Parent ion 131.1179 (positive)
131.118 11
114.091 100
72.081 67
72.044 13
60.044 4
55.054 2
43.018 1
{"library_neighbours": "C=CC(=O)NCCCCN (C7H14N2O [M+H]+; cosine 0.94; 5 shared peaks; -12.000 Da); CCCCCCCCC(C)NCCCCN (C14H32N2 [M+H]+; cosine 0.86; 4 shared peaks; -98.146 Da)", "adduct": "[M+H]+", "candidate_formulas": "C6H14N2O (+0.1 ppm)", "formula": "C6H14N2O", "smiles": "O=C(C)NCCCCN", "name": "N-(4-aminobutyl)acetamide", "main_family": "Hominidae", "instrument": "Orbitrap ID-X", "collision_energy": "20% (normalized)"}
